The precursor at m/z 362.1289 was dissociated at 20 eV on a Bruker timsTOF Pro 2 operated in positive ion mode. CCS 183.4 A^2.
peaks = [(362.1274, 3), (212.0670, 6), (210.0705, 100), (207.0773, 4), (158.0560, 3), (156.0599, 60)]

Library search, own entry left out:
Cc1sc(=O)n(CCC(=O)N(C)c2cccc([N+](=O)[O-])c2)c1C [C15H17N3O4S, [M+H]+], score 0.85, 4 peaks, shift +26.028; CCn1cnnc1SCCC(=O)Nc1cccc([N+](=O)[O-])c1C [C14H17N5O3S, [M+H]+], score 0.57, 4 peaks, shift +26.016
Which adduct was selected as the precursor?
[M+H]+
Formula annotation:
C16H19N5O3S
Fragment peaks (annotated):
210.0705 C9H12N3OS+, 207.0773 C10H11N2O3+, 156.0599 C6H10N3S+
SMILES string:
S(CCC(=O)Nc1cccc([N+](=O)[O-])c1C)c1nnc(C)n1CC=C
Which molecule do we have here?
N-(2-methyl-3-nitrophenyl)-3-{[5-methyl-4-(prop-2-en-1-yl)-4H-1,2,4-triazol-3-yl]sulfanyl}propanamide
